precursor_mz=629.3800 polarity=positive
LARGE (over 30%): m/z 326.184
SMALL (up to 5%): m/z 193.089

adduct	[2M+Na]+
formula	C17H25N3O2
fragments	326.184 C17H25N3NaO2+
smiles	CC(C)CCC(=O)NCC(=O)N1CCCC1c1cccnc1
instrument	Bruker timsTOF Pro 2
collision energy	20/40/60 eV combined
ccs	247.2
